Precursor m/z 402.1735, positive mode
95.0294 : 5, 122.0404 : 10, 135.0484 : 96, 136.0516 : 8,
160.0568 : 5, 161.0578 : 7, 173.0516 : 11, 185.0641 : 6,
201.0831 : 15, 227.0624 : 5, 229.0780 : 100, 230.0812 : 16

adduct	[M+H]+
formula	C23H20FN5O
precursor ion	C23H21FN5O+
groups	amide; benzene ring; pyrazole; aryl fluoride
smiles	Cc1ccnn1-c1cccc(NC(=O)c2nn(-c3ccccc3F)c3c2CCC3)c1
instrument	Bruker timsTOF Pro 2
collision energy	60 eV
ccs	209.7
